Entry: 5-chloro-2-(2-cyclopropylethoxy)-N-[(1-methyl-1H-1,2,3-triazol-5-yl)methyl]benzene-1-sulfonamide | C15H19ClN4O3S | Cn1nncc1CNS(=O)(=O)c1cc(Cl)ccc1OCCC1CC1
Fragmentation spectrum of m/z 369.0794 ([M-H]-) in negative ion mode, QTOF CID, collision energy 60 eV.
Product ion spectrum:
intense, >30%: [126.996 [C6H4ClO-]]
moderate, 5-30%: [141.983 / 187.957 [C6H3ClNO2S-] / 190.958 [C6H4ClO3S-]]
faint, <5%: [63.962 [O2S-] / 111.000 [C6H4Cl-] / 125.988 / 164.998]
CCS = 183.1
